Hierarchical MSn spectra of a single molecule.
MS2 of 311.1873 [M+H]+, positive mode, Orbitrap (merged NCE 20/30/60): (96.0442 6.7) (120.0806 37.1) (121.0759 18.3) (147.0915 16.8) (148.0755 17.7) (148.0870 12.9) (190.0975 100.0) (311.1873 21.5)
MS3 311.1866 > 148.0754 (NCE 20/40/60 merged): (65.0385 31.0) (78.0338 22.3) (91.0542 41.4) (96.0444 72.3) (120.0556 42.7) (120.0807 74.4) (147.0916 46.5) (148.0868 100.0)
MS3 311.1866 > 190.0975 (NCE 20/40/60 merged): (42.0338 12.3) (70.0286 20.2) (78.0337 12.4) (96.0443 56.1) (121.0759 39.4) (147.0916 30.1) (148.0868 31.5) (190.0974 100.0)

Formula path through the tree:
C18H23N4O+ -(C9H13N3)-> C9H10NO+
C18H23N4O+ -(C8H11N)-> C10H12N3O+
Q: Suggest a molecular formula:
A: C18H22N4O
Q: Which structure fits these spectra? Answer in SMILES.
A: N1(c2ccccn2)CCN(C(=O)N(C)c2ccc(C)cc2)CC1
